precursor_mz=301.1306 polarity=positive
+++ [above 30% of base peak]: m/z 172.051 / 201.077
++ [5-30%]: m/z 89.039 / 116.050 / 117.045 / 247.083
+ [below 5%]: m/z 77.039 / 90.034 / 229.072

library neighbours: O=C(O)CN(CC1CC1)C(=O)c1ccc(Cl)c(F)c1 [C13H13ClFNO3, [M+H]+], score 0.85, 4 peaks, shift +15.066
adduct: [M+H]+
neutral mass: 300.1222
formula: C15H16N4O3
precursor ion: C15H17N4O3+
groups: ester, amide, benzene ring
smiles: c1nn(-c2ccccc2)nc1C(=O)NCC(=O)OCC1CC1
name: cyclopropylmethyl 2-[(2-phenyl-2H-1,2,3-triazol-4-yl)formamido]acetate
instrument: Bruker timsTOF Pro 2
collision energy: stepped 20/40/60 eV
ccs: 174.8
